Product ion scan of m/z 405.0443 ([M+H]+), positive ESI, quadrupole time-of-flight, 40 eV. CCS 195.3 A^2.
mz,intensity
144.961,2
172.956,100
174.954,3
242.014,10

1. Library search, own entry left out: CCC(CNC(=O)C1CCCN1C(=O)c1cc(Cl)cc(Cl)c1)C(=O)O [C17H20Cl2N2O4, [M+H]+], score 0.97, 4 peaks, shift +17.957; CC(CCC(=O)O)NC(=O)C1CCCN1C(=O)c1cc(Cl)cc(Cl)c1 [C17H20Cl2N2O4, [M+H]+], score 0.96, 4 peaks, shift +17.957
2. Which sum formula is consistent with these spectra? C16H18Cl2N2O4S
3. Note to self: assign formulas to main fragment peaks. 242.014 C11H10Cl2NO+; 172.956 C7H3Cl2O+
4. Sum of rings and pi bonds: 8
5. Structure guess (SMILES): O=C(NC1CCS(=O)(=O)C1)C1CCCN1C(=O)c1ccc(Cl)c(Cl)c1
6. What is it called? 1-(3,4-dichlorobenzoyl)-N-(1,1-dioxo-1lambda6-thiolan-3-yl)pyrrolidine-2-carboxamide
